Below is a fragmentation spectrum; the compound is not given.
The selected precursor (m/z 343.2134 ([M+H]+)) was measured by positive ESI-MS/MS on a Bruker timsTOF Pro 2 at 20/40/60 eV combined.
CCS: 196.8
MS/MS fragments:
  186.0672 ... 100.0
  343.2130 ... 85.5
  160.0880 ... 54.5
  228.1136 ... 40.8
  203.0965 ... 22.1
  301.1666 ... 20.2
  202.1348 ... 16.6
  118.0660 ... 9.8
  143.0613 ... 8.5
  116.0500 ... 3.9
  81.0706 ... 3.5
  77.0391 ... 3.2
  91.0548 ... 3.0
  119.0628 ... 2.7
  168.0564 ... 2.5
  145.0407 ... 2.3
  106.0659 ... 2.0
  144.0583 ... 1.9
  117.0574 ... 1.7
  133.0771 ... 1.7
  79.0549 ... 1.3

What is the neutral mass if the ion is [M+H]+? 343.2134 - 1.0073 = 342.2061 Da.
Note: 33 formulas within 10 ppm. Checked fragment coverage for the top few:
C19H26N4O2 +1.6 ppm, 99%
C17H25F3N4 +8.7 ppm, 87%
C15H22N10 +9.4 ppm, 91%
Taking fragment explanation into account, C19H26N4O2 ranks highest (+1.6 ppm; RDBE 9).
Interpreting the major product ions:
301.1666 C16H21N4O2+, loss of propene (C3H6)
228.1136 C13H14N3O+, loss of C6H13NO
202.1348 C12H16N3+, loss of C7H11NO2
186.0672 C10H8N3O+, loss of C9H19NO
160.0880 C9H10N3+, loss of C10H17NO2
143.0613 C9H7N2+, loss of C10H20N2O2
81.0706 C6H9+, loss of C13H18N4O2
77.0391 C6H5+, loss of C13H22N4O2; phenyl
Parts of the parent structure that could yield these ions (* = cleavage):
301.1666 *n1nc(-c2ccccc2)cc1NC(=O)NC1CCC(O)CC1
228.1136 *C(=O)Nc1cc(-c2ccccc2)nn1C(C)C
202.1348 *Nc1cc(-c2ccccc2)nn1C(C)C
186.0672 *C(=O)Nc1cc(-c2ccccc2)nn1*
Answer: C19H26N4O2, CC(C)n1nc(-c2ccccc2)cc1NC(=O)NC1CCC(O)CC1
